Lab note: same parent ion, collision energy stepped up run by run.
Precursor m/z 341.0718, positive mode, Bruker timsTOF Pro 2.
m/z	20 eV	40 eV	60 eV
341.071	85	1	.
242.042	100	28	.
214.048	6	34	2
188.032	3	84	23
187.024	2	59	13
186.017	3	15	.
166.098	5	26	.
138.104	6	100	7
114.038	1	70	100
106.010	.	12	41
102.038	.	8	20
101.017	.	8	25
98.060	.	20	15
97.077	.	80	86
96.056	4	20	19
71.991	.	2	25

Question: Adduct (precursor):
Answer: [M+H]+
Question: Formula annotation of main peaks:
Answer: 242.042 C9H12N3OS2+, 106.010 C3H2F2NO+, 102.038 C4H8NS+, 71.991 C2H2NS+
Question: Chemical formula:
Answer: C11H15F3N4OS2
Question: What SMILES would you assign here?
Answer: CC(Sc1nnc(N2CCCC2)s1)C(=O)NCC(F)(F)F
